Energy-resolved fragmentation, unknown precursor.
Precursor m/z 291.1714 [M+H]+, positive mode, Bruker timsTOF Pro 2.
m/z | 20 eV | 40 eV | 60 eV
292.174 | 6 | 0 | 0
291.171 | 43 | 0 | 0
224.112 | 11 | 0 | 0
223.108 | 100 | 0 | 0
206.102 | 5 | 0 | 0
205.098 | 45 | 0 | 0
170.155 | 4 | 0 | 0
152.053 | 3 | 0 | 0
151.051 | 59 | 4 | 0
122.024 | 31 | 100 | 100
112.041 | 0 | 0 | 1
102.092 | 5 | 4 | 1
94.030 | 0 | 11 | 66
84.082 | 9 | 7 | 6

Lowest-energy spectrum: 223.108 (C11H15N2O3+) on top. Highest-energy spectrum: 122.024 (C6H4NO2+) on top.
fragments: 223.108 C11H15N2O3+; 205.098 C11H13N2O2+; 151.051 C7H7N2O2+; 122.024 C6H4NO2+; 94.030 C5H4NO+
formula: C16H22N2O3
smiles: O=C(c1cccnc1O)N1CCC(OC2CCCC2)CC1
name: 3-[4-(cyclopentyloxy)piperidine-1-carbonyl]pyridin-2-ol
